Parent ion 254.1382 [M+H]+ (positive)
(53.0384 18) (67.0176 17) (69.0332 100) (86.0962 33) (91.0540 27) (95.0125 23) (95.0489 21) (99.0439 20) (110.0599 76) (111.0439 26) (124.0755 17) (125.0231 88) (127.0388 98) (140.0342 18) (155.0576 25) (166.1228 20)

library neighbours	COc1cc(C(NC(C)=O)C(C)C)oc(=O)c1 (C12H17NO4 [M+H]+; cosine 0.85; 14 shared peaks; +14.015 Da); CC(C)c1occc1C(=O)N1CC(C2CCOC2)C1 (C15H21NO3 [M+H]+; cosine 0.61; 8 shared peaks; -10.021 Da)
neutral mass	253.1314
formula	C13H19NO4
np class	Polyketides; Cyclic polyketides
name	Campyrone A
smiles	CCC(C)C(NC(C)=O)c1cc(OC)cc(=O)o1
reported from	Aspergillus niger
instrument	Orbitrap ID-X
collision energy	NCE 60%
